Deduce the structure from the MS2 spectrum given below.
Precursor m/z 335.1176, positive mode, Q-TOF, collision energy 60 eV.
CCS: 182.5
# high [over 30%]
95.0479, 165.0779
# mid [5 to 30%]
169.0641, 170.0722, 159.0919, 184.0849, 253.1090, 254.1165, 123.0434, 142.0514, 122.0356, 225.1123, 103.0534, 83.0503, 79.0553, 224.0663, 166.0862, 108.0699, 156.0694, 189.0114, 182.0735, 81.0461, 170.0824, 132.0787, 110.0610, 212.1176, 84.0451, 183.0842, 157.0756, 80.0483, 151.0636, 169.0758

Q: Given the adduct [M+H]+, what is the neutral mass? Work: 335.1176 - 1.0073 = 334.1103 Da.
Within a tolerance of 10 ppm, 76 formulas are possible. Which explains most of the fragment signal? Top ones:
C13H12F2N8O +0.3 ppm, 98%
C15H18N4O3S +1.1 ppm, 100%
C10H13F3N8O2 -3.1 ppm, 98%
In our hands C15H18N4O3S and C13H12F2N8O covered the product ions equally; we went with C15H18N4O3S (+1.1 ppm, RDBE 9).
Fragment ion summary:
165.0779 C7H9N4O+, loss of C8H10O2S
122.0356 C5H4N3O+, loss of C10H15NO2S
103.0534 C8H7+, loss of C7H12N4O3S
84.0451 C4H6NO+, loss of C11H13N3O2S
81.0461 C4H5N2+, loss of C11H14N2O3S
79.0553 C6H7+, loss of C9H12N4O3S
Annotated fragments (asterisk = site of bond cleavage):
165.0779 *Nc1cc2n(n1)CCN(C)C2=O
103.0534 *c1cccc(CC)c1
84.0451 *CCN(C)C(*)=O
79.0553 *c1cccc(*)c1
Here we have 3-ethyl-N-{5-methyl-4-oxo-4H,5H,6H,7H-pyrazolo[1,5-a]pyrazin-2-yl}benzene-1-sulfonamide, C15H18N4O3S, whose SMILES is CCc1cccc(S(=O)(=O)Nc2cc3n(n2)CCN(C)C3=O)c1.
